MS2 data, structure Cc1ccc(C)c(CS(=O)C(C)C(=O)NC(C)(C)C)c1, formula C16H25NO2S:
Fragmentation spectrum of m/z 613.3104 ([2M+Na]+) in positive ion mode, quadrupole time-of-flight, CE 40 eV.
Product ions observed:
strong (>30%): 199.0642 [C7H14NNaO2S+] 318.1509 [C16H25NNaO2S+]
medium (5-30%): 150.0899 [C7H13NNaO+] 191.0502 [C9H12NaOS+]
Ion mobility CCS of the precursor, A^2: 252.5
